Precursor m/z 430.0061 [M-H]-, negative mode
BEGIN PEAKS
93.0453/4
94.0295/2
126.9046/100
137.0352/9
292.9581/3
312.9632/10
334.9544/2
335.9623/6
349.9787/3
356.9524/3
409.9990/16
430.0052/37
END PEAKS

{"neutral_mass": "431.0142", "formula": "C15H15FIN3O3", "precursor_ion": "C15H14FIN3O3-", "fragments": "409.9990 C15H13IN3O3-; 335.9623 C12H7IN3O-; 312.9632 C11H7FIN2-; 126.9046 I-; 93.0453 C5H5N2-", "diagnostic_ions": "126.9046 = iodide", "class": "Pyridines and derivatives / Pyridinecarboxylic acids and derivatives", "smiles": "O=C(NCC(O)CO)c1ccncc1Nc1ccc(I)cc1F", "name": "Pimasertib", "instrument": "Orbitrap ID-X", "collision_energy": "stepped or merged NCE 20/30/60"}
